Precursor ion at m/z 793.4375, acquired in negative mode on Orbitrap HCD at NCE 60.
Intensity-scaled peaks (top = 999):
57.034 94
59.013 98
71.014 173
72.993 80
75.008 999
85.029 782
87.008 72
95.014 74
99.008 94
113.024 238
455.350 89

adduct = [M-H]-
formula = C42H66O14
np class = Terpenoids; Triterpenoids
smiles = CC1(C)CCC2(C(=O)OC3OC(CO)C(O)C(O)C3O)CCC3(C)C(=CCC4C5(C)CCC(OC6OC(C(=O)O)C(O)C(O)C6O)C(C)(C)C5CCC43C)C2C1
name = Wedelin
reported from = Panax japonicus, Chenopodium quinoa, Panax stipuleanatus, Panax ginseng and others
